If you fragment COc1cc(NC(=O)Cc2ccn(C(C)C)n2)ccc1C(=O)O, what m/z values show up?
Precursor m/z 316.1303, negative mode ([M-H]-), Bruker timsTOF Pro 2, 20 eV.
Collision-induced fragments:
strong (>30%): 122.060 148.041 272.139
weak (<5%): 176.139
